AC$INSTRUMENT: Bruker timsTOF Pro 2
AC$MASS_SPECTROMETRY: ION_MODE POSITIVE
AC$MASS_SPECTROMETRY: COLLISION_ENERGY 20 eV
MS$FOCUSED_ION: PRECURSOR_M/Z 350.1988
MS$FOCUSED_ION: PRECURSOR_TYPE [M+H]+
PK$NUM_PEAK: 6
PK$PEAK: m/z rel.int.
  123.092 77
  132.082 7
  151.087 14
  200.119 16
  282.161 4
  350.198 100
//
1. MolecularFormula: C20H23N5O
2. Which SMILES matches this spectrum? Cc1nn(C)c(C)c1CC(=O)N1CC(n2cccn2)Cc2ccccc21
